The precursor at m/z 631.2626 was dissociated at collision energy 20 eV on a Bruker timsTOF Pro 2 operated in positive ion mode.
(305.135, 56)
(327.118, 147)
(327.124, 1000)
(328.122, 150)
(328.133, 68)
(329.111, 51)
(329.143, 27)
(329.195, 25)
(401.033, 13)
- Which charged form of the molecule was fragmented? [2M+Na]+
- Which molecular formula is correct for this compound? C15H20N4OS
